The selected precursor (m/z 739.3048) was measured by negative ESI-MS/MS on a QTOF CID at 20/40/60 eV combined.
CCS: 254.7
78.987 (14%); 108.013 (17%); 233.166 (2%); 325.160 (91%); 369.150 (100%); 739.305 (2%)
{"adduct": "[2M-H]-", "neutral_mass": "370.1562", "formula": "C17H26N2O5S", "groups": "carboxylic acid, methoxy, tertiary amine, sulfonamide, benzene ring, piperidine", "smiles": "COc1cccc(C(C(=O)O)N2CCCC(CN(C)S(C)(=O)=O)C2)c1"}
